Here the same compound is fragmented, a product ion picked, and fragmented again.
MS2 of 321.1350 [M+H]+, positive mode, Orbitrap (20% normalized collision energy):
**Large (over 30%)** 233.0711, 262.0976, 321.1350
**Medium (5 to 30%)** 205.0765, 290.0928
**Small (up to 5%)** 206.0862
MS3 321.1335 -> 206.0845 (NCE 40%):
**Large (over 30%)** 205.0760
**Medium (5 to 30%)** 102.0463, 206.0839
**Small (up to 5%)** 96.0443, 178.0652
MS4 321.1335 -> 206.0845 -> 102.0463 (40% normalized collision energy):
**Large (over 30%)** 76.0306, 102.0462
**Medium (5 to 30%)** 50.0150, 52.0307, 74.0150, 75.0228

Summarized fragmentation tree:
C18H17N4O2+ -(C4H7N2O2)-> C14H10N2+
Neutral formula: C18H16N4O2
Proposed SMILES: c1cccc2c(C(=O)NCC(=O)NC)cc(-c3ccccn3)nc12
